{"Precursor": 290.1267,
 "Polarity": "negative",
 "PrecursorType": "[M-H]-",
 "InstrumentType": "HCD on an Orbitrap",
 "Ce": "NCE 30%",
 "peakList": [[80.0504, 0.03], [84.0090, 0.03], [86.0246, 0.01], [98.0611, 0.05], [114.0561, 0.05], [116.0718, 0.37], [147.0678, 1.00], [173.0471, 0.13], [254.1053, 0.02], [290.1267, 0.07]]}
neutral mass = 291.1331
formula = C13H17N5O3
rdbe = 8
smiles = Cc1nc2ccc(NC(=O)N3CC(O)CC3CO)cn2n1
